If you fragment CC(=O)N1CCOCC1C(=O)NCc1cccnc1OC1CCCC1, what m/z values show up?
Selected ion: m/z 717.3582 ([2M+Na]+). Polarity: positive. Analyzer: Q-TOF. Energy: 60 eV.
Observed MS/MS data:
strong (>30%): 370.1736 302.1110
medium (5-30%): 195.0735 177.0640
weak (<5%): 284.1003 178.0468 130.0260
CCS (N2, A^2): 270.7
